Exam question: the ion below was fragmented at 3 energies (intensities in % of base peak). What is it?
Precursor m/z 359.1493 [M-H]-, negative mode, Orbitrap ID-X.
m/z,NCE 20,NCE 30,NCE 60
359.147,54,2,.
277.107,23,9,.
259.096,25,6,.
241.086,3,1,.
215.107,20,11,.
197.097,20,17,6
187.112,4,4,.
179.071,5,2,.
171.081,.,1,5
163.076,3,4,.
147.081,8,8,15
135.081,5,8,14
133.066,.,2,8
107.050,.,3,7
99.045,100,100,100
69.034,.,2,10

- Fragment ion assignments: 277.107 C15H17O5-; 259.096 C15H15O4-; 215.107 C14H15O2-; 197.097 C14H13O-; 99.045 C5H7O2-
- Which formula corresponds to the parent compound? C20H24O6
- SMILES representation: C=C1C(=O)OC2CC(C)=CC(=O)C=C(C)C(OC(=O)C(C)=CC)C(O)C12
